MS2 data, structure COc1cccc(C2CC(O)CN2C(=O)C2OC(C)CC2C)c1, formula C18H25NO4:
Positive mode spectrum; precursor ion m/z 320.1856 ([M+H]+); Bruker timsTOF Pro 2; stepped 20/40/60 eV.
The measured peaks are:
- 30-100%: 99.081 [C6H11O+] 144.057 [C10H8O+] 159.081 [C11H11O+] 176.108 [C11H14NO+] 302.175 [C18H24NO3+] 320.186 [C18H26NO4+]
- 5-30%: 172.087 186.113 [C9H16NO3+]
Collision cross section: 173.9
